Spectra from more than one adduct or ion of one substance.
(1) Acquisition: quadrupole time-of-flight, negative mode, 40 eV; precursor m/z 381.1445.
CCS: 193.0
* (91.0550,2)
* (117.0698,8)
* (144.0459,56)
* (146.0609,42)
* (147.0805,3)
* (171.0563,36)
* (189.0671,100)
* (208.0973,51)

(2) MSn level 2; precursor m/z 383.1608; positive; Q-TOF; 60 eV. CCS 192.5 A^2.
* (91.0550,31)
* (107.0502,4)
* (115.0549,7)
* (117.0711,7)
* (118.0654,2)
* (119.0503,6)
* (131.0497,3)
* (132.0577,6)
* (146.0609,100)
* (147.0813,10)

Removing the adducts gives 382.1518 from 381.1445 as [M-H]-, 382.1535 from 383.1608 as [M+H]+.
What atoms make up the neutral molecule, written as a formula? C21H22N2O5. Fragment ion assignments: from the [M+H]+ precursor, 147.0813 C10H11O+; 146.0609 C9H8NO+; 117.0711 C9H9+; 115.0549 C9H7+; 91.0550 C7H7+. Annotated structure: COc1cccc(C(C)(CC(=O)O)NC(=O)CN2Cc3ccccc3C2=O)c1.
